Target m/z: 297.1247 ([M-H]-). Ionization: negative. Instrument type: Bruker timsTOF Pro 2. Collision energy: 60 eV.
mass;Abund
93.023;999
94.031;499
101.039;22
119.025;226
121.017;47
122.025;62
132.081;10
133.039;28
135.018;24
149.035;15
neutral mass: 298.1317
precursor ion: C17H17N2O3-
fragments: 122.025 C6H4NO2-, 121.017 C6H3NO2-, 119.025 C6H3N2O-, 94.031 C5H4NO-, 93.023 C5H3NO-
formula: C17H18N2O3
rdbe: 10
groups: amide, phenol, benzene ring, pyridine, morpholine
smiles: CC1CN(C(=O)c2ccc(O)nc2)C(c2ccccc2)CO1
